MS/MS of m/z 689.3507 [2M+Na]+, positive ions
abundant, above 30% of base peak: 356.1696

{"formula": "C16H23N5O3", "instrument": "Bruker timsTOF Pro 2", "collision_energy": "20/40/60 eV combined", "ccs": "261.4"}
